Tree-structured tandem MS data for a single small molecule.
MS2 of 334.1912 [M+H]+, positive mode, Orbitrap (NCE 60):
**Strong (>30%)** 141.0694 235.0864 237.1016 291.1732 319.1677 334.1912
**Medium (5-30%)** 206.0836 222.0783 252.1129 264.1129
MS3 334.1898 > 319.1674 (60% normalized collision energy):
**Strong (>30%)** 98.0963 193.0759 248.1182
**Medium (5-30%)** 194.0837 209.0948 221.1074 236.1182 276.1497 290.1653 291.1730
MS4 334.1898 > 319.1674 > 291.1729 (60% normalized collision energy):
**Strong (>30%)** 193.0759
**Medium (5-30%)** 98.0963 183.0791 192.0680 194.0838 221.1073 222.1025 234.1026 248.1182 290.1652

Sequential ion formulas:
C21H24N3O+ -(CH3)-> C20H21N3O+ -(CO)-> C19H21N3+
Which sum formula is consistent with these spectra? C21H23N3O
Best-matching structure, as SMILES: COc1ccc(-c2nc(N3CCCC(C)C3)c3ccccc3n2)cc1
